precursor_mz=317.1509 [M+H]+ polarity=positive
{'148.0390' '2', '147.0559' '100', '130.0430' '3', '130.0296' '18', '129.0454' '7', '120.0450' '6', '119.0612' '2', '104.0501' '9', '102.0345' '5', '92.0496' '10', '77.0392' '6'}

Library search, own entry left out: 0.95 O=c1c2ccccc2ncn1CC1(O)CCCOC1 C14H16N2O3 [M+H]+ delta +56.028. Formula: C17H20N2O4. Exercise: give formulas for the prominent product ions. 147.0559 C8H7N2O+; 130.0296 C8H4NO+; 129.0454 C8H5N2+; 77.0392 C6H5+. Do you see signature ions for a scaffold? 77.0392 = phenyl. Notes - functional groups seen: ester; methoxy; benzene ring; pyrimidine. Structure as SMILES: COC1CCCC1OC(=O)CCn1cnc2ccccc2c1=O. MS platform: Bruker timsTOF Pro 2. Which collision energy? 60 eV. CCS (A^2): 172.7.
